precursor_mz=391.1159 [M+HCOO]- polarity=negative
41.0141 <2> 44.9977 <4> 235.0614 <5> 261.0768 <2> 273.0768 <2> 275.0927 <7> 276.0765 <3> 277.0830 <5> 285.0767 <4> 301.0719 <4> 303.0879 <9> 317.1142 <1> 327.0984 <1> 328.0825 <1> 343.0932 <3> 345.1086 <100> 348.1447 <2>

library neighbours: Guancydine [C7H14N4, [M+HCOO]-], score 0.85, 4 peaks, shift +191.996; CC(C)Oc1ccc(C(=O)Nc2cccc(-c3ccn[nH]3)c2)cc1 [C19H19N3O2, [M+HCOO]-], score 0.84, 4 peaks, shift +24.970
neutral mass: 346.1178
formula: C18H14N6O2
smiles: Nc1nc(N)c2nc(-c3cccc(O)c3)c(-c3cccc(O)c3)nc2n1
instrument: Orbitrap ID-X
collision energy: stepped or merged NCE 15/20/60
